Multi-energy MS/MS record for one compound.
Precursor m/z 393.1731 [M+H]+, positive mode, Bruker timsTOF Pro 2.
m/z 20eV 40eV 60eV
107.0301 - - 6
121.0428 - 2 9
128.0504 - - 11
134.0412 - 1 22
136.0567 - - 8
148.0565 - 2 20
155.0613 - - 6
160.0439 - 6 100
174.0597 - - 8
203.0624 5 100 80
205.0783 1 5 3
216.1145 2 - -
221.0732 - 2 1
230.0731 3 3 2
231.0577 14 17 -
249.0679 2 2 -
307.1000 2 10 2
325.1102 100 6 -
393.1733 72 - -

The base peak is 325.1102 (C17H14FN4O2+) when the collision energy is low and 160.0439 (C9H5FN2+) when it is high.
FRAGMENTS	325.1102 C17H14FN4O2+; 307.1000 C17H12FN4O+; 231.0577 C12H8FN2O2+; 203.0624 C11H8FN2O+; 160.0439 C9H5FN2+
FORMULA	C22H21FN4O2
SMILES	c1(=O)cc(C)n(-c2ccccc2F)nc1C(=O)N(c1ccccn1)C1CCCC1
